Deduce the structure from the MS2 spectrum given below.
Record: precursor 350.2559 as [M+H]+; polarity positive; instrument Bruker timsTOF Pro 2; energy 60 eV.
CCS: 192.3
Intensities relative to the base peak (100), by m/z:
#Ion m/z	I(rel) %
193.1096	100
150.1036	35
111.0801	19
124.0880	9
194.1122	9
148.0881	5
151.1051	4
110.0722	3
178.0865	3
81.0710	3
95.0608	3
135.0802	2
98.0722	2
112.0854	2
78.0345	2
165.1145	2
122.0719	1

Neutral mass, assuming [M+H]+: 350.2559 - 1.0073 = 349.2486 Da.
Considering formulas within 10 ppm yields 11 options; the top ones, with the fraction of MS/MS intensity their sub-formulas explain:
C15H32FN5O3 -0.8 ppm, 92%
C16H36N3O3P -2.3 ppm, 88%
C18H31N5O2 +2.4 ppm, 96%
Note: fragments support C18H31N5O2 best. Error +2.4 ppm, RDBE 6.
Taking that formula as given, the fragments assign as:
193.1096 C9H13N4O+, loss of C9H19NO
150.1036 C8H12N3+, loss of C10H20N2O2
148.0881 C8H10N3+, loss of C10H22N2O2
124.0880 C6H10N3+, loss of C12H22N2O2
111.0801 C7H11O+, loss of C11H21N5O
Identified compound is 1-(2-cyclohexyl-2-hydroxypropyl)-3-{2-ethyl-5H,6H,7H,8H-[1,2,4]triazolo[1,5-a]pyridin-6-yl}urea; C18H31N5O2; CCc1nc2n(n1)CC(NC(=O)NCC(C)(O)C1CCCCC1)CC2
